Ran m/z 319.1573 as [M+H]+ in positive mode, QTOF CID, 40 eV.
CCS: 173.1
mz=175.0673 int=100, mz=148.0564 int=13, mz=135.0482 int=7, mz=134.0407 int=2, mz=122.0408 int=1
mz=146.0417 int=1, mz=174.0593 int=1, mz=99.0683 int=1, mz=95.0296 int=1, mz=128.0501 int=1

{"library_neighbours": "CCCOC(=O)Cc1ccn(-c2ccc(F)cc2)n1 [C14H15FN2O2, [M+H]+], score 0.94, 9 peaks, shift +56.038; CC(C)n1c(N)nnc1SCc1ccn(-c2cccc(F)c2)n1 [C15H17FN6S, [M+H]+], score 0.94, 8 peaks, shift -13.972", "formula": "C16H19FN4O2", "fragments": "175.0673 C10H8FN2+", "rdbe": "9", "smiles": "CC1OCCN(Cc2ccn(-c3ccc(F)cc3)n2)C1C(N)=O"}
